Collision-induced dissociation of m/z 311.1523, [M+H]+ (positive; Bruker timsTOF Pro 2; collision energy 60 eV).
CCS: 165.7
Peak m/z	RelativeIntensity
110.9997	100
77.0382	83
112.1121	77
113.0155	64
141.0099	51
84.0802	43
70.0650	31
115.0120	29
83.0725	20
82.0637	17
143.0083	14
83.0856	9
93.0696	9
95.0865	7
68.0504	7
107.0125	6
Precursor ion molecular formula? C16H24ClN2O2+
Can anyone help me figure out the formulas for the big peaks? 141.0099 C7H6ClO+, 113.0155 C6H6Cl+, 112.1121 C7H14N+, 110.9997 C6H4Cl+, 77.0382 C6H5+
Which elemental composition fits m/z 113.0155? C6H6Cl+
Any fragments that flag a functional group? 84.0802 = tetrahydropyridinium (piperidine type), 77.0382 = phenyl
Give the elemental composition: C16H23ClN2O2
Connectivity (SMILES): c1cccc(OCCC(=O)N2CCCC(C(C)N)C2)c1Cl
